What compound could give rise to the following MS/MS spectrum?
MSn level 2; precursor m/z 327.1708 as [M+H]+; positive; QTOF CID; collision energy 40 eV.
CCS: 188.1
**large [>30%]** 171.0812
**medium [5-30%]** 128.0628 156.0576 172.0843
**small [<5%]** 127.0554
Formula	C19H22N2O3
Smiles	COc1cc(CNC(=O)C2CC(C)CC(=O)N2)cc2ccccc12
Name	(2S,4S)-N-[(4-methoxynaphthalen-2-yl)methyl]-4-methyl-6-oxopiperidine-2-carboxamide
